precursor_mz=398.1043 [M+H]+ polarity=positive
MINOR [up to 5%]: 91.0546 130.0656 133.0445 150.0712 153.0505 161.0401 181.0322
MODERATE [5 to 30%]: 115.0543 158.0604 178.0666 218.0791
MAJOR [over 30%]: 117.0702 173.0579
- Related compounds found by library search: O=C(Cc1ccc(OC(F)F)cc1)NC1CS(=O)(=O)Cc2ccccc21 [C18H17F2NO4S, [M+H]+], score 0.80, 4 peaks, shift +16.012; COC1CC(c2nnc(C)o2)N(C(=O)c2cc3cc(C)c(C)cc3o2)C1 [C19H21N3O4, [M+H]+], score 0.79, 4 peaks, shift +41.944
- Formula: C19H18F3NO3S
- Fragment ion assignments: 218.0791 C10H11F3NO+, 178.0666 C10H9FNO+, 173.0579 C9H8F3+, 158.0604 C10H8NO+, 117.0702 C9H9+
- What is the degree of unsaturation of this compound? 10
- Top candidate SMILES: O=C(Cc1cccc(CC(F)(F)F)c1)NC1CS(=O)(=O)Cc2ccccc21
- Which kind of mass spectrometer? Bruker timsTOF Pro 2
- Collision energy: 40 eV
- CCS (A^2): 187.2
